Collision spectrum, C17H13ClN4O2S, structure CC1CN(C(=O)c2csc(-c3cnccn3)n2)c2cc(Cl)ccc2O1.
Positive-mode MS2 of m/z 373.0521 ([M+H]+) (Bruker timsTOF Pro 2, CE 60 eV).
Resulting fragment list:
{162.0127, 100}(C7H4N3S+)  {190.0103, 77}  {123.0019, 39}(C5H3N2S+)  {135.0021, 33}
{79.0304, 19}  {118.0410, 7}  {107.9914, 4}  {103.0301, 4}
{83.9913, 3}(C3H2NS+)
